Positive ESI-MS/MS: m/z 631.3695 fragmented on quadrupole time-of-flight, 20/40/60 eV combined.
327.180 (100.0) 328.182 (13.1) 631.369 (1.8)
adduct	[2M+Na]+
neutral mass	304.1899
formula	C16H24N4O2
fragments	327.180 C16H24N4NaO2+
